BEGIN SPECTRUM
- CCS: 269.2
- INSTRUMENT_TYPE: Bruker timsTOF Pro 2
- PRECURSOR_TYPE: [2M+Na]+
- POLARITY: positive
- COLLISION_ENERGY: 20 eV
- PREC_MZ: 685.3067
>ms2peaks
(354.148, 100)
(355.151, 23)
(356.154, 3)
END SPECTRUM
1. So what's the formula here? C19H22FNO3
2. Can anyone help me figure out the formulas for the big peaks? 354.148 C19H22FNNaO3+
3. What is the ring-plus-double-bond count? 9
